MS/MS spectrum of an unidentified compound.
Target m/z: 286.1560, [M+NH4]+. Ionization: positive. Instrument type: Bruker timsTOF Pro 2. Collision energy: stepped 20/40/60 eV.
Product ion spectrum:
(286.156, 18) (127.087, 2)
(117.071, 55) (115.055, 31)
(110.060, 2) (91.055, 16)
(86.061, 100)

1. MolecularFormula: C13H17FN2O3
2. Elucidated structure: COc1cc(F)c(C(=O)N2CCC(N)C2)cc1OC
3. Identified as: (3R)-1-(2-fluoro-4,5-dimethoxybenzoyl)pyrrolidin-3-amine
